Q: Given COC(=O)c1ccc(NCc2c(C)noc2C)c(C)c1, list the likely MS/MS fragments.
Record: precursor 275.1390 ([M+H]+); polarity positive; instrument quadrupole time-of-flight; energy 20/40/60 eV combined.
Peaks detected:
82.0655,21 C5H8N+
91.0546,4 C7H7+
100.0765,4
106.0658,14 C7H8N+
107.0730,9 C7H9N+
110.0609,87 C6H8NO+
117.0582,5 C8H7N+
134.0610,50 C8H8NO+
156.0819,8
157.0884,11
166.0872,50 C9H12NO2+
178.0874,8 C10H12NO2+
198.0922,5 C13H12NO+
216.1022,6
243.1136,100 C14H15N2O2+
275.1398,16 C15H19N2O3+
CCS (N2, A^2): 171.5
